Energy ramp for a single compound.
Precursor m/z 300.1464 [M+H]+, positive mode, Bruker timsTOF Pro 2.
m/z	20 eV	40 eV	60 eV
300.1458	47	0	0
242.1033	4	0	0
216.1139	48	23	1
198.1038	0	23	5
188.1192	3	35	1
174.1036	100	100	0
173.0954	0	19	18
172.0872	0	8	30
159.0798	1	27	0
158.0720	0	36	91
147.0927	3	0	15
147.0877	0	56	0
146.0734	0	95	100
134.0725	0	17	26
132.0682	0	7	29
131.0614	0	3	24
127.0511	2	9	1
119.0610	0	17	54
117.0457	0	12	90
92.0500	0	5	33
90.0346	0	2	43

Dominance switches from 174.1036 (C10H12N3+) to 146.0734 (C8H8N3+) across the collision energy range.
Q: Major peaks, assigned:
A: 216.1139 C12H14N3O+; 198.1038 C12H12N3+; 188.1192 C11H14N3+; 174.1036 C10H12N3+; 172.0872 C10H10N3+; 158.0720 C9H8N3+; 147.0927 C9H11N2+; 146.0734 C8H8N3+
Q: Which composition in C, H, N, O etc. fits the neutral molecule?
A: C15H17N5O2
Q: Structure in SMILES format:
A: c1(C#N)ccc(C)nc1N1CC(C)OC(c2nnc(C)o2)C1
